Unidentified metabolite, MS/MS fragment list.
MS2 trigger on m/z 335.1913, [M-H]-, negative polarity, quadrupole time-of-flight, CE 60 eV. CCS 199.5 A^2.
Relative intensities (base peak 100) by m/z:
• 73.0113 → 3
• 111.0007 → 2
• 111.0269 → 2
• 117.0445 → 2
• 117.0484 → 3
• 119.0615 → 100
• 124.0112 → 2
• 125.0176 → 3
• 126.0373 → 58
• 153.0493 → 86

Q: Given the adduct [M-H]-, what is the neutral mass? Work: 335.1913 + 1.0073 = 336.1986 Da.
Neutral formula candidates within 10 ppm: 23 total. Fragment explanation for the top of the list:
C17H28N4OS +0.6 ppm, 99%
C19H29ClN2O +5.2 ppm, 74%
C10H25FN10S +5.2 ppm, 99%
C17H25FN4O2 +7.2 ppm, 61%
C19H26F2N2O -8.2 ppm, 61%
On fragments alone C17H28N4OS and C10H25FN10S are a draw. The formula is C17H28N4OS (+0.6 ppm, RDBE 6).
Interpreting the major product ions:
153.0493 C7H9N2S-, loss of C10H18N2O
126.0373 C6H8NS-, loss of C11H19N3O
119.0615 C7H7N2-, loss of C10H20N2OS
Annotation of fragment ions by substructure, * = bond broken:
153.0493 *Nc1nc2c(s1)CCCC2
Everything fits 1-(1-butylpiperidin-4-yl)-3-(4,5,6,7-tetrahydro-1,3-benzothiazol-2-yl)urea, C17H28N4OS, SMILES CCCCN1CCC(NC(=O)Nc2nc3c(s2)CCCC3)CC1.
